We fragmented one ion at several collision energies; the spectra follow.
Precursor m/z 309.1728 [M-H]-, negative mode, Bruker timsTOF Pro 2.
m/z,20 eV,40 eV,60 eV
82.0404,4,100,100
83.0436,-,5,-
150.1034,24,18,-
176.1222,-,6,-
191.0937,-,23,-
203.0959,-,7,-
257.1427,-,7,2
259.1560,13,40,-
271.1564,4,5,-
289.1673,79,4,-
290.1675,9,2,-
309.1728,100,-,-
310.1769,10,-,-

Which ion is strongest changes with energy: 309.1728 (C15H22FN4O2-) at the low end, 82.0404 (C3H4N3-) at the high end.
Which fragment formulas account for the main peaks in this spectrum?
289.1673 C15H21N4O2-, 259.1560 C14H19N4O-, 191.0937 C9H11N4O-, 150.1034 C8H12N3-, 82.0404 C3H4N3-
Which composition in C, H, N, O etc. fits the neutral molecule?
C15H23FN4O2
What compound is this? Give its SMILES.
O=C(CN1CC(F)CC1CO)Nc1ccnn1C1CCCC1
